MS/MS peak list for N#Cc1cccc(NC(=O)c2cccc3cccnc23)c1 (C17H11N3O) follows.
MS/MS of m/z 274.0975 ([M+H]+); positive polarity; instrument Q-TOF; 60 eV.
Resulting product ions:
strong (>30%): 101.039 128.050 [C9H6N+]
medium (5-30%): 75.023 [C6H3+] 77.039 [C6H5+] 102.034 [C7H4N+] 156.045 [C10H6NO+]
weak (<5%): 127.042 [C9H5N+] 155.061 [C10H7N2+]
Collision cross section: 167.9
